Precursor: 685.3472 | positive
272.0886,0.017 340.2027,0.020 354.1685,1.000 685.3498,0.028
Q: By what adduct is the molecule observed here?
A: [2M+Na]+
Q: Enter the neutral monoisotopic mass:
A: 331.1784
Q: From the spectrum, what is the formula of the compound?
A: C19H25NO4
Q: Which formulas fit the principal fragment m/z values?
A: 354.1685 C19H25NNaO4+
Q: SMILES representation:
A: O=C(O)C1CCN(C(=O)c2ccccc2OC2CCCCC2)CC1
Q: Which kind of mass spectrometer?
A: Bruker timsTOF Pro 2
Q: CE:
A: stepped 20/40/60 eV
Q: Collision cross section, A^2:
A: 261.4
